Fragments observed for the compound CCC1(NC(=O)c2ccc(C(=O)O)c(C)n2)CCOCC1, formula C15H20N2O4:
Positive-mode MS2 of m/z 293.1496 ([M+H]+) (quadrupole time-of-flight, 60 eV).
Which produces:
- s (30-100%): 90.0344 / 93.0340 / 108.0455 / 118.0294 / 136.0401
- m (5-30%): 80.0504 / 92.0508 / 94.0297
Collision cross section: 169.8
